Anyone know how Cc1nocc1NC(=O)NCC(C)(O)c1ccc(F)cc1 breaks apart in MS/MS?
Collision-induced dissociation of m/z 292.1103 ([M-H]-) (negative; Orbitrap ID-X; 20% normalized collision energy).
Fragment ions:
m/z  int [%]  annotation
99.019  100
194.061  55
41.998  37  CNO-
251.082  21
113.035  13
137.040  12
